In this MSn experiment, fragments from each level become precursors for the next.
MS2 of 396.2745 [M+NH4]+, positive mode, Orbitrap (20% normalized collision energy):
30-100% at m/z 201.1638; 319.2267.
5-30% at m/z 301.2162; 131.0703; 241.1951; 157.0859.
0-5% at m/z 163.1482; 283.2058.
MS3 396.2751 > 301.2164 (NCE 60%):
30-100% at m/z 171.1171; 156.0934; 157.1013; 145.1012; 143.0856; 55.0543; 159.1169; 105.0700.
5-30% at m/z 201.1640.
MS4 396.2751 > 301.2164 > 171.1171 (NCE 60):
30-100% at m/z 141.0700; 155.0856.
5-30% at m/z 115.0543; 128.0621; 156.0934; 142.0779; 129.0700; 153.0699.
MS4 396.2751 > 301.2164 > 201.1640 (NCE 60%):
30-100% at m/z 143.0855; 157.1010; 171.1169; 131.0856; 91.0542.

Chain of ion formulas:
C22H38NO5+ -(C2H9NO3)-> C20H29O2+ -(C7H14O2)-> C13H15+
C22H38NO5+ -(C2H9NO3)-> C20H29O2+ -(C5H8O2)-> C15H21+
So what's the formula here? C22H34O5. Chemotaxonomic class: Prenol lipids / Diterpenoids. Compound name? 17-Acetoxygrindelic acid. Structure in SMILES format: CC(=O)OCC1=CCC2C(C)(C)CCCC2(C)C12CCC(C)(CC(=O)O)O2. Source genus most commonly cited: Grindelia.
